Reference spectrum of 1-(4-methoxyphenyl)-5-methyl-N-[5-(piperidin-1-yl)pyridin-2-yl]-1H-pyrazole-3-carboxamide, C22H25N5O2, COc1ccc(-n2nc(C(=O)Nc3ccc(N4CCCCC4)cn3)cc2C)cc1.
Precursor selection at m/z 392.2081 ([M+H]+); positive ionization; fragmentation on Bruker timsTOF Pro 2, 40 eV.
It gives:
| m/z | rel. int. | ion |
|---|---|---|
| 133.077 | 6 | C8H9N2+ |
| 134.097 | 6 |  |
| 146.061 | 7 |  |
| 146.084 | 5 | C9H10N2+ |
| 161.108 | 45 | C10H13N2+ |
| 162.107 | 9 |  |
| 174.079 | 11 |  |
| 176.119 | 7 | C10H14N3+ |
| 184.064 | 5 | C9H6N5+ |
| 189.103 | 100 | C11H13N2O+ |
| 200.058 | 8 |  |
| 204.114 | 38 | C11H14N3O+ |
| 215.082 | 99 | C12H11N2O2+ |
| 216.151 | 5 |  |
| 292.132 | 7 |  |
| 318.143 | 4 |  |
| 333.170 | 6 |  |
| 359.174 | 10 | C21H21N5O+ |
| 374.198 | 97 | C22H24N5O+ |
| 392.209 | 12 | C22H26N5O2+ |
CCS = 202.8
